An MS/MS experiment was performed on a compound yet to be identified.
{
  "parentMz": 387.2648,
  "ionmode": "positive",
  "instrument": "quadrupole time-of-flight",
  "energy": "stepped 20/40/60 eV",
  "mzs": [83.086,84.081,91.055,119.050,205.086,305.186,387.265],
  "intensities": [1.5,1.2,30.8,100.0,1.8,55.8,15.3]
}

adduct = [M+H]+
formula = C23H34N2O3
smiles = CCC(OC1CCCCC1)C(=O)NC1CCN(C(=O)c2ccc(C)cc2)CC1
